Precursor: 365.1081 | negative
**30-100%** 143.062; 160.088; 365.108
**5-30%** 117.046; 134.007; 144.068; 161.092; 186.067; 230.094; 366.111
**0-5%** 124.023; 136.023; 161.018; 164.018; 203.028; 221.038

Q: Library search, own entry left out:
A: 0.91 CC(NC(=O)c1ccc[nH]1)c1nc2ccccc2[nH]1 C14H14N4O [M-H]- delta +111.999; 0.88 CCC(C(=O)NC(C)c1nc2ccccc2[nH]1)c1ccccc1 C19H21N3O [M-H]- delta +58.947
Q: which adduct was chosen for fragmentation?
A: [M-H]-
Q: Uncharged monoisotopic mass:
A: 366.1150
Q: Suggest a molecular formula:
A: C19H18N4O2S
Q: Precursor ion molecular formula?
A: C19H17N4O2S-
Q: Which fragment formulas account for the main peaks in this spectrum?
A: 160.088 C9H10N3-, 143.062 C9H7N2-, 117.046 C7H5N2-
Q: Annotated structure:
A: N(C(=O)CN1C(=O)CSc2ccccc21)C(C)c1nc2ccccc2[nH]1
Q: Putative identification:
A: N-[1-(1H-1,3-benzodiazol-2-yl)ethyl]-2-(3-oxo-3,4-dihydro-2H-1,4-benzothiazin-4-yl)acetamide
Q: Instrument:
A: Bruker timsTOF Pro 2
Q: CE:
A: 20/40/60 eV combined
Q: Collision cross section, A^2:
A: 184.5
